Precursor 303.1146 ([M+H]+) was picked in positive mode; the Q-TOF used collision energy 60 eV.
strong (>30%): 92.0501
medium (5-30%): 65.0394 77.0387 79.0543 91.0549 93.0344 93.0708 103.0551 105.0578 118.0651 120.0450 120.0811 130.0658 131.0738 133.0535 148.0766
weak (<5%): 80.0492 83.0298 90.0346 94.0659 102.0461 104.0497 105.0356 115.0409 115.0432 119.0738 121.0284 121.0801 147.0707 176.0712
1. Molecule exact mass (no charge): 302.1067
2. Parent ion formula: C16H16FN2O3+
3. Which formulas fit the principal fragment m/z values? 120.0811 C8H10N+, 118.0651 C8H8N+, 77.0387 C6H5+
4. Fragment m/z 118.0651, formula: C8H8N+
5. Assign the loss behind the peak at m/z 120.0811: C8H6FNO3
6. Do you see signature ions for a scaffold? 77.0387 = phenyl
7. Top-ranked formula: C16H15FN2O3
8. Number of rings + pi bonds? 10
9. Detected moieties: amide, phenol, benzene ring, aryl fluoride
10. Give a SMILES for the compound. CCC(=O)Nc1cccc(C(=O)Nc2ccc(O)cc2F)c1
